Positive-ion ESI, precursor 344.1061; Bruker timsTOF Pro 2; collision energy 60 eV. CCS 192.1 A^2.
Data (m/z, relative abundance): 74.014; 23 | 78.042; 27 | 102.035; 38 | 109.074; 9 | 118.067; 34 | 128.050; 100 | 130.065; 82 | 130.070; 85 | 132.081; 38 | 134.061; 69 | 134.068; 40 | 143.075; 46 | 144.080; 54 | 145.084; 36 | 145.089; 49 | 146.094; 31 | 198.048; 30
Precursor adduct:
[M+H]+
Anyone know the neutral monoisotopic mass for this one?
343.0991
Give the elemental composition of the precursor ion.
C17H18N3O3S+
Which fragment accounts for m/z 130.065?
C9H8N+
Molecular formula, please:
C17H17N3O3S
What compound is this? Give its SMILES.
N#Cc1cccc(OCCN2CCc3cc(S(N)(=O)=O)ccc32)c1
